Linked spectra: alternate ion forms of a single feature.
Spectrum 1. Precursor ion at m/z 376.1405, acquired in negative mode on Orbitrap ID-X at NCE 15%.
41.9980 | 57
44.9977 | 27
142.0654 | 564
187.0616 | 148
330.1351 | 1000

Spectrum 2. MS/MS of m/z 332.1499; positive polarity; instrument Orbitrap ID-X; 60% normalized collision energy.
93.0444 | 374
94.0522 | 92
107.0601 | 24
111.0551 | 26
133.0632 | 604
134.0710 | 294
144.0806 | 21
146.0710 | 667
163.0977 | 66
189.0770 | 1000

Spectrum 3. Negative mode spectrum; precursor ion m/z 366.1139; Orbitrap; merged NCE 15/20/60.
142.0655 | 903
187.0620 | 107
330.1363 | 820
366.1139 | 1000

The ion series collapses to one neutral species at 331.1423 from 376.1405 as [M+HCOO]-, 331.1426 from 332.1499 as [M+H]+, 331.1445 from 366.1139 as [M+Cl]-.
FORMULA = C19H17N5O
FRAGMENTS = from the [M+HCOO]- precursor, 330.1351 C19H16N5O-, 187.0616 C9H7N4O-, 142.0654 C10H8N-, 41.9980 CNO-
SMILES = c1ccc2c(NC(=O)NCCc3nnc4ccccn34)cccc2c1
